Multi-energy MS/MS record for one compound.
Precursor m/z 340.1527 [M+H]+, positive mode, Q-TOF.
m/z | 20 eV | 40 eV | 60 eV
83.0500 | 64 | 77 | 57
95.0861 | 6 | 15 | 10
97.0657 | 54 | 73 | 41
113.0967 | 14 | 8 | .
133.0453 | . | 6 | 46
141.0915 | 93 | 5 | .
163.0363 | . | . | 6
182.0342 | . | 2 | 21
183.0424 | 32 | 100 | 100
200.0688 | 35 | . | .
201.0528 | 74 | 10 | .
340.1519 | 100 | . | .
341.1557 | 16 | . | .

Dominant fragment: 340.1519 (C18H21F3NO2+) at low energy, 183.0424 (C10H6F3+) at high energy.
For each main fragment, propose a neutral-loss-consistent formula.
200.0688 C10H9F3N+; 183.0424 C10H6F3+; 182.0342 C10H5F3+; 141.0915 C8H13O2+; 133.0453 C9H6F+; 113.0967 C7H13O+; 97.0657 C6H9O+; 95.0861 C7H11+
Best-fit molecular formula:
C18H20F3NO2
What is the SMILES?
CC(C(=O)NCC#Cc1ccc(C(F)(F)F)cc1)C1CCOCC1
Name:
2-(oxan-4-yl)-N-{3-[4-(trifluoromethyl)phenyl]prop-2-yn-1-yl}propanamide
